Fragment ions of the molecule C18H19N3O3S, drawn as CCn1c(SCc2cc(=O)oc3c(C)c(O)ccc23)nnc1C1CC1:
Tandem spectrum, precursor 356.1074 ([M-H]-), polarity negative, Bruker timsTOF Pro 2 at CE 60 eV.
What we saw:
mz	108.058	130.041	130.044	131.050	136.088	139.020	140.028	145.029	158.038	159.045	160.053	168.060	187.042	188.047	189.054
Relative intensity	3	3	6	53	66	4	29	13	3	100	61	46	4	7	4
ion	C5H6N3-	-	C4H8N3S-	C9H7O-	C7H10N3-	C10H3O-	C5H6N3S-	C9H5O2-	-	C10H7O2-	-	C7H10N3S-	C11H7O3-	-	C11H9O3-
Ion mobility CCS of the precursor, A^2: 179.5
